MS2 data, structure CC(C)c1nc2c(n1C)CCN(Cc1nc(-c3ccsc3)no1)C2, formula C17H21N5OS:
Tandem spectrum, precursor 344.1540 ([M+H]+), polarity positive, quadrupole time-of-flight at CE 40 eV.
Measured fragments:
Intense (over 30%) at m/z 151.124.
Moderate (5 to 30%) at m/z 136.100	137.017	163.124	192.150.
Faint (up to 5%) at m/z 135.092	165.138	166.044	194.039.
Ion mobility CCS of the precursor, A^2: 172.2
